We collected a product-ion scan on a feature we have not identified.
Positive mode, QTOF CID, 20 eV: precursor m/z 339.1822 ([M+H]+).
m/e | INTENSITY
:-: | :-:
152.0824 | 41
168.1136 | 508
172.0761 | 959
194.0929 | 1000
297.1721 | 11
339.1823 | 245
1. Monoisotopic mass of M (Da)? 338.1743
2. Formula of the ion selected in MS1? C19H23N4O2+
3. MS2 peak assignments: 194.0929 C9H12N3O2+; 172.0761 C11H10NO+; 168.1136 C8H14N3O+; 152.0824 C7H10N3O+
4. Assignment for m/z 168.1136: C8H14N3O+
5. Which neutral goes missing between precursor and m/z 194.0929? C10H11N
6. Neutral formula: C19H22N4O2
7. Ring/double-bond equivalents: 11
8. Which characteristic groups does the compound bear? amide; benzene ring; indole; piperidine
9. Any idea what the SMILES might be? Cc1cc(C)c2cc(C(=O)N3CCCC(c4noc(C)n4)C3)[nH]c2c1
10. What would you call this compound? 4,6-dimethyl-2-[3-(5-methyl-1,2,4-oxadiazol-3-yl)piperidine-1-carbonyl]-1H-indole
